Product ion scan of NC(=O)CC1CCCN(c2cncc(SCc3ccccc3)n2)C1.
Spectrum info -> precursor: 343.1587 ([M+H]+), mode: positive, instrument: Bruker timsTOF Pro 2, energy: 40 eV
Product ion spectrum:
91.0546 100 C7H7+
193.0671 31
206.0752 27 C10H12N3S+
194.0748 20 C9H12N3S+
326.1329 10 C18H20N3OS+
234.0703 5 C11H12N3OS+
178.0440 4 C8H8N3S+
244.0909 3 C13H14N3S+
192.0598 3 C9H10N3S+
235.0763 3 C11H13N3OS+
